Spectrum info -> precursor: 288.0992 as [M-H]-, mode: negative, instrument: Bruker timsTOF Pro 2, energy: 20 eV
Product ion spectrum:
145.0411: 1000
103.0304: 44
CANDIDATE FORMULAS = C14H15N3O4 (+0.8 ppm), C8H16N7O3P (+4.3 ppm), C13H18F2NO2P (+7.5 ppm), C14H15F4NO (-8.6 ppm); 31 CHNOPSFCl formulas within 10 ppm
FORMULA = C14H15N3O4
FRAGMENTS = 145.0411 C8H5N2O-
SMILES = CC(C)C(NC(=O)c1cc(-c2cccnc2)on1)C(=O)O
